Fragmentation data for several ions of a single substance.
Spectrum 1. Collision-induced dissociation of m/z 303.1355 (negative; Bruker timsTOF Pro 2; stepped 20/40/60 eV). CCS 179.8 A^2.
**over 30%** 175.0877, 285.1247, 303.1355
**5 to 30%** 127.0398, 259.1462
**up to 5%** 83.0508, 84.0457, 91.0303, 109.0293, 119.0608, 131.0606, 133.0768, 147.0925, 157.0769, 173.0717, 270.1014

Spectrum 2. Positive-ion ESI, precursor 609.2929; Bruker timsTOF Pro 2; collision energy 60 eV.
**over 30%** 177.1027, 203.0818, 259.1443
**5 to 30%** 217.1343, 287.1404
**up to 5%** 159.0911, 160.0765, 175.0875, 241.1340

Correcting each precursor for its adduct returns 304.1428 from 303.1355 as [M-H]-; 304.1428 from 609.2929 as [2M+H]+.
FORMULA: C16H20N2O4
FRAGMENTS: from the [M-H]- precursor, 285.1247 C16H17N2O3-, 259.1462 C15H19N2O2-, 175.0877 C10H11N2O-, 127.0398 C6H7O3-, 83.0508 C5H7O-
SMILES: CC(C)(CC(=O)Nc1cccc(N2CCCC2=O)c1)C(=O)O
NAME: 2,2-dimethyl-3-{[3-(2-oxopyrrolidin-1-yl)phenyl]carbamoyl}propanoic acid
